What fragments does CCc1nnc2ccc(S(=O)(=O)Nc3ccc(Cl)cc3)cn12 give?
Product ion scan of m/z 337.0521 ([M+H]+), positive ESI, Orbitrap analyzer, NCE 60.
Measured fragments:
- HIGH (> 30 %): 147.0789 [C8H9N3+] / 94.0522
- MID (5–30 %): 179.0690 / 146.0711 [C8H8N3+] / 127.0181 / 107.0601 / 67.0413
- LOW (≤ 5 %): 156.0680 / 119.0475 [C6H5N3+] / 41.0258
